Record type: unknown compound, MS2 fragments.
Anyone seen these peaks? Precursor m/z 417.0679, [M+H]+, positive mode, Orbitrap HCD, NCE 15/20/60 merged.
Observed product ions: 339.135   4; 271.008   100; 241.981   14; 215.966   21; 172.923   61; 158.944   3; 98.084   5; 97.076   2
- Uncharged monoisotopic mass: 416.0596
- What's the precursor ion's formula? C17H18BrN6O2+
- Determine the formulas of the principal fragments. 271.008 C10H12BrN2O2+, 215.966 C7H7BrNO2+, 172.923 C5H2BrO2+
- Ion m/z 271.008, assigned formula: C10H12BrN2O2+
- Which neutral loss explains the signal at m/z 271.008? C7H6N4
- MolecularFormula: C17H17BrN6O2
- Hydrogen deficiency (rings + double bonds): 12
- Functional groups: amide, tertiary amine, benzene ring, piperazine, furan, aryl bromide
- Structure, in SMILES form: c1(-n2nnnc2CN2CCN(C(=O)c3ccc(Br)o3)CC2)ccccc1
